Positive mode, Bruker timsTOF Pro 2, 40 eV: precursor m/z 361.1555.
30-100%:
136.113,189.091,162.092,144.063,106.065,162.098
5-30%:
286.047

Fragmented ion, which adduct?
[M+Na]+
Formula:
C17H26N2O3S
Peak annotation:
162.092 C10H12NO+; 136.113 C9H14N+; 106.065 C7H8N+
SMILES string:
Cc1cc(C(=O)NC2CCCCC2S(C)(=O)=O)c(C)n1C1CC1
